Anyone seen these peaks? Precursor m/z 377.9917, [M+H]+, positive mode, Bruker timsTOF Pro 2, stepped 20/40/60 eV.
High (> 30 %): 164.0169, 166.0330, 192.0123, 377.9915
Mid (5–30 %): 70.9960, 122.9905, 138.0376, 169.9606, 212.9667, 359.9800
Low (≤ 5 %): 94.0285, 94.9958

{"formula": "C15H12BrN3O2S", "smiles": "Cc1cnc(NC(=O)c2nc(-c3ccco3)sc2C)c(Br)c1"}
